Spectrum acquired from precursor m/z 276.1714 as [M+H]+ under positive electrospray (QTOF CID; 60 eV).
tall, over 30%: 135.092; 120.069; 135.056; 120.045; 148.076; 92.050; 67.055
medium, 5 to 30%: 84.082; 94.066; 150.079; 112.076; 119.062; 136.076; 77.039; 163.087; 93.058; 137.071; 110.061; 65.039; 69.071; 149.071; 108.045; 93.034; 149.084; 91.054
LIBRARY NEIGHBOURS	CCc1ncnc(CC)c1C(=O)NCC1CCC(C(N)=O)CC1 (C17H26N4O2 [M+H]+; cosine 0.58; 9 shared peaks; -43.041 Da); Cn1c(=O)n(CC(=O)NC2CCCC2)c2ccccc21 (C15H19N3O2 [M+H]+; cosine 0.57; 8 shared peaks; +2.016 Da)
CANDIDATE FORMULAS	C12H22FN3O3 (-1.4 ppm), C15H21N3O2 (+2.7 ppm), C13H26NO3P (-3.3 ppm), C12H25N3O2S (-9.5 ppm); 9 CHNOPSFCl formulas within 10 ppm
FORMULA	C15H21N3O2
FRAGMENTS	148.076 C9H10NO+; 135.092 C8H11N2+; 135.056 C7H7N2O+; 120.069 C7H8N2+; 120.045 C7H6NO+; 92.050 C6H6N+; 84.082 C5H10N+; 67.055 C5H7+
RDBE	7
SMILES	CN1CCOc2ccc(NC(=O)C3CCC(N)C3)cc21
